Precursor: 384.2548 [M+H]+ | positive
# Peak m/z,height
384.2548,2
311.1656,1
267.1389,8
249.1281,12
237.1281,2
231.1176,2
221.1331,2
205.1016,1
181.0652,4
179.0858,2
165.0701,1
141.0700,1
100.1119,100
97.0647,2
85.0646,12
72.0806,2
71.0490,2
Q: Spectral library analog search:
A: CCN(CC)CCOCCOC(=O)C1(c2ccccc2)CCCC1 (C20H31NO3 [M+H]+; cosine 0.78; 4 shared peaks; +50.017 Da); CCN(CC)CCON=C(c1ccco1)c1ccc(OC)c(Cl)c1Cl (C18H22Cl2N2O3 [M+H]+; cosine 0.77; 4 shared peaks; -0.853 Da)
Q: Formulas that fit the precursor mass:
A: C22H30FN5 (-2.6 ppm), C16H35ClFN5O2 (+3.1 ppm), C15H35FN5O3P (+3.6 ppm), C24H33NO3 (+3.9 ppm), C22H35F2NS (+4.4 ppm); 18 CHNOPSFCl formulas within 5 ppm
Q: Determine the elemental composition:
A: C24H33NO3
Q: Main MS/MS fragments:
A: 267.1389 C18H19O2+; 249.1281 C18H17O+; 181.0652 C13H9O+; 100.1119 C6H14N+; 85.0646 C5H9O+
Q: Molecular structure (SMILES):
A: CCN(CC)CCOC(=O)C(Cc1cccc2ccccc12)CC1CCCO1
Q: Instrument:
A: Orbitrap ID-X
Q: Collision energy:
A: NCE 30
